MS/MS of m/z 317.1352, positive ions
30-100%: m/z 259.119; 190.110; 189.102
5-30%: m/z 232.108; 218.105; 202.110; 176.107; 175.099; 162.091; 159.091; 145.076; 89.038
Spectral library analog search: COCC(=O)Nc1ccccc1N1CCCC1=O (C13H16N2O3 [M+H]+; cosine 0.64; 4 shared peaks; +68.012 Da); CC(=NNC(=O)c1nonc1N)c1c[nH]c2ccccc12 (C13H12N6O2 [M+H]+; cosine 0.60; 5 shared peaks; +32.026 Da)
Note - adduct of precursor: [M+H]+
Exact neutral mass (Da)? 316.1284
Possible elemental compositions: C9H17ClN10O (+1.2 ppm), C14H16N6O3 (-1.5 ppm), C13H24Cl2F2N2 (-1.7 ppm), C12H26FO4PS (+1.8 ppm); 26 CHNOPSFCl formulas within 5 ppm
Give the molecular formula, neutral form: C14H16N6O3
What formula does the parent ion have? C14H17N6O3+
Lost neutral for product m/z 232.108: C2H3N3O
Anyone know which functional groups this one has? amide, aniline nitrogen, benzene ring, morpholine
Which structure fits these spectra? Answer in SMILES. Nc1nonc1C(=O)NN=Cc1ccc(N2CCOCC2)cc1
MS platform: Orbitrap ID-X
Which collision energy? 45% (normalized)
